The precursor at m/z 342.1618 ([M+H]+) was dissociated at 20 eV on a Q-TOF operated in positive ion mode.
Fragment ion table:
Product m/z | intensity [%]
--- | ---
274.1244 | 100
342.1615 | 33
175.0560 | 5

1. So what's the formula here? C19H20FN3O2
2. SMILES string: c1ccc(F)c(-c2ccc(CCC(=O)NCCCn3ccnc3)o2)c1
